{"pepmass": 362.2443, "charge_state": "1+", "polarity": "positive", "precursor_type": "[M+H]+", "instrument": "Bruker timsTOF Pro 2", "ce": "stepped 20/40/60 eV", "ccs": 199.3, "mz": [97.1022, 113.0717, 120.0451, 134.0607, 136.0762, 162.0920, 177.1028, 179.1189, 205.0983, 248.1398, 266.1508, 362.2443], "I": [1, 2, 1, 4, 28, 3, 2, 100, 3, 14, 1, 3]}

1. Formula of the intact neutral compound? C20H31N3O3
2. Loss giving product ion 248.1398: C7H14O
3. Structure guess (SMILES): CC1CCCCC1OCCNC(=O)N1CCN(c2cccc(O)c2)CC1
